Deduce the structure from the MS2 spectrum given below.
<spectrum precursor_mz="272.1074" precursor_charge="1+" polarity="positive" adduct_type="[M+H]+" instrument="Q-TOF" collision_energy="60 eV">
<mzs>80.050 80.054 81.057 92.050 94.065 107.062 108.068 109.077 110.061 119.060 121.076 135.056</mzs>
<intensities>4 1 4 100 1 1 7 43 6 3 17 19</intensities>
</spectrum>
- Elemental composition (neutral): C11H17N3O3S
- Enter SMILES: C(C(=O)Nc1ccc(C)cn1)N(C)S(=O)(=O)CC
